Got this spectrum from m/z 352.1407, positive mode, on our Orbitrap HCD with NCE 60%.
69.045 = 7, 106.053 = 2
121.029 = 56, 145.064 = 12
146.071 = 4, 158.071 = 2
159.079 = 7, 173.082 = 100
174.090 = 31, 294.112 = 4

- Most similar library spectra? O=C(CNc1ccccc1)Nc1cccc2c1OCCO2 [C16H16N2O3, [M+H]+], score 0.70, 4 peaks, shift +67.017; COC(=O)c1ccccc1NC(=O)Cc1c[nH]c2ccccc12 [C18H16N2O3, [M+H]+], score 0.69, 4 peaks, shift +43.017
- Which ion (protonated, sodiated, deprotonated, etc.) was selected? [M+H]+
- Formula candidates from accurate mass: C12H22ClF4N3O2 (-0.7 ppm), C18H17N5O3 (+0.8 ppm), C10H18F5N5O3 (+1.3 ppm), C8H24ClFN7O3P (-4.7 ppm); 33 CHNOPSFCl formulas within 5 ppm
- So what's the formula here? C18H17N5O3
- Main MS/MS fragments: 173.082 C9H9N4+; 146.071 C8H8N3+; 145.064 C8H7N3+; 121.029 C7H5O2+; 69.045 C3H5N2+
- Compound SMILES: NC(=O)COc1ccc(C(=O)NCc2ccnc(-n3ccnc3)c2)cc1
